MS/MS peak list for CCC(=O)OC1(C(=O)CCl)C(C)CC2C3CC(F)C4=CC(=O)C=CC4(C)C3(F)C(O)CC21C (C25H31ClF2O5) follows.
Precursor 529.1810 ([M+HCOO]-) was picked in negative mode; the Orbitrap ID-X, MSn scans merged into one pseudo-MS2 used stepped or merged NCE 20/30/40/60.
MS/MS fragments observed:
  44.9978 ... 204 <CHO2->
  427.1907 ... 188
  447.1972 ... 999 <C25H29F2O5->
  463.1679 ... 163 <C25H29ClFO5->
  483.1742 ... 325 <C25H30ClF2O5->
  529.1796 ... 241
